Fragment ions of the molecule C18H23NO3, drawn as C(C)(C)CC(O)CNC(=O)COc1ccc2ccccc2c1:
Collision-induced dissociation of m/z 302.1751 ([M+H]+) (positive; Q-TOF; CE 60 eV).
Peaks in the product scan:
over 30%: m/z 127.0547 [C10H7+]
5 to 30%: m/z 115.0543 [C9H7+],129.0697 [C10H9+],144.0574 [C10H8O+]
up to 5%: m/z 77.0385 [C6H5+],116.0618 [C9H8+],126.0468 [C10H6+],157.0639 [C11H9O+]
